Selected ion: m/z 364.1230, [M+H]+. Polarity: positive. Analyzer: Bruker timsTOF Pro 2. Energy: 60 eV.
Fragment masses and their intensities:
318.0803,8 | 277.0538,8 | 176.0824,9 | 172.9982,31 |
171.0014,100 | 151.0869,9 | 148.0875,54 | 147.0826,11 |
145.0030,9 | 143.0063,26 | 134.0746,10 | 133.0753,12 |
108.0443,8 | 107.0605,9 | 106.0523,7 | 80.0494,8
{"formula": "C18H19ClFN3O2", "smiles": "Cc1ccc(C(=O)Nc2ccc(N3CCOCC3)nc2C)c(F)c1Cl"}
